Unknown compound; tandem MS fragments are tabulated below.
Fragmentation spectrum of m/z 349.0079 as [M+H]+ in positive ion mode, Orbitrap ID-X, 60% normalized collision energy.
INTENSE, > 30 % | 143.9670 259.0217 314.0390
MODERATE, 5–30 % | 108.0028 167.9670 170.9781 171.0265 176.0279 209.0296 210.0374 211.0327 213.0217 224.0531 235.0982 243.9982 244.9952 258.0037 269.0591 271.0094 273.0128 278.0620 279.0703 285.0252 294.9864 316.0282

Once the [M+H]+ adduct is accounted for, M = 349.0079 - 1.0073 = 348.0006 Da.
Candidates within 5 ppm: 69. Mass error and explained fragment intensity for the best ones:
C10H7ClF2N6O2S -0.4 ppm, 86%
C9H9Cl2F3N4O3 +0.7 ppm, 73%
C10H13Cl2F2N2O3P -0.8 ppm, 65%
C15H10Cl2N4S +0.9 ppm, 99%
C8H9ClF3N4O4P +1.2 ppm, 71%
m/z 279.0703 cannot arise from C10H7ClF2N6O2S, but from C15H10Cl2N4S it is readily C15H11N4S+.
With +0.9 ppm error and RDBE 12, C15H10Cl2N4S fits the fragments better than the alternatives.
Explained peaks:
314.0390 C15H11ClN4S+, loss of a chlorine radical (Cl)
279.0703 C15H11N4S+, loss of Cl2
278.0620 C15H10N4S+, loss of Cl2H
176.0279 C8H6N3S+, loss of C7H5Cl2N
143.9670 C5H3ClNS+, loss of C10H8ClN3
These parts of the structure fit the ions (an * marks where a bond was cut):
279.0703 *c1cc2c(s1)-n1c(C)nnc1CN=C2c1ccccc1*
278.0620 *c1cc2c(s1)-n1c(C)nnc1CN=C2c1ccccc1*
The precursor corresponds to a C15H10Cl2N4S species with structure Cc1nnc2n1-c1sc(Cl)cc1C(c1ccccc1Cl)=NC2.
